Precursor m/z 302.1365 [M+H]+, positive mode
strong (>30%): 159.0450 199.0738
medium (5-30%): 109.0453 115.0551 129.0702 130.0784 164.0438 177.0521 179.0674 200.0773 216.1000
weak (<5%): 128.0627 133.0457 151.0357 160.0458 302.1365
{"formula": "C15H18F3NO2", "precursor_ion": "C15H19F3NO2+", "smiles": "C(C)(OC)C(=O)NC(c1cccc(C(F)(F)F)c1)C1CC1", "name": "N-[(R)-cyclopropyl[3-(trifluoromethyl)phenyl]methyl]-2-methoxypropanamide", "instrument": "Bruker timsTOF Pro 2", "collision_energy": "20/40/60 eV combined", "ccs": "167.1"}
